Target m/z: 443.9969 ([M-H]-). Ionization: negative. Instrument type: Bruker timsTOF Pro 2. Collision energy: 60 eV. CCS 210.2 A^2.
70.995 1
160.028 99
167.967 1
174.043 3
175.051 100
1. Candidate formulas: C20H13Cl2N3O3S (-2.9 ppm), C14H16ClF3N3O2PS2 (-4.6 ppm), C16H10F3N3O5S2 (+6.2 ppm); 320 CHNOPSFCl formulas within 10 ppm
2. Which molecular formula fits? C20H13Cl2N3O3S
3. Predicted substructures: amide, imide, benzene ring, thiazole, aryl chloride
4. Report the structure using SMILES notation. CN1C(=O)c2ccc(NC(=O)Cc3csc(-c4c(Cl)cccc4Cl)n3)cc2C1=O
